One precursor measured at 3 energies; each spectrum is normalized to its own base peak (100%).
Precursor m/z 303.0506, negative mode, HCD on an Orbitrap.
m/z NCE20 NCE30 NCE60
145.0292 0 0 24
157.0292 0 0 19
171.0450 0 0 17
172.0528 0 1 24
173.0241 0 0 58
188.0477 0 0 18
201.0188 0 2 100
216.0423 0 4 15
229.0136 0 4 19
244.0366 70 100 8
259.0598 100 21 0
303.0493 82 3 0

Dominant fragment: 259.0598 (C14H11O5-) at low energy, 201.0188 (C11H5O4-) at high energy.
Q: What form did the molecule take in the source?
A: [M-H]-
Q: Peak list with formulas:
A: 259.0598 C14H11O5-; 244.0366 C13H8O5-; 229.0136 C12H5O5-; 216.0423 C12H8O4-; 201.0188 C11H5O4-; 188.0477 C11H8O3-; 173.0241 C10H5O3-; 157.0292 C10H5O2-
Q: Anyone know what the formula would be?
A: C15H12O7
Q: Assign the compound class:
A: Organoheterocyclic compounds > Benzopyrans > 1-benzopyrans
Q: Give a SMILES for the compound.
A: COc1cc2oc3c(c(=O)c2c(C(=O)O)c1O)COC(C)=C3
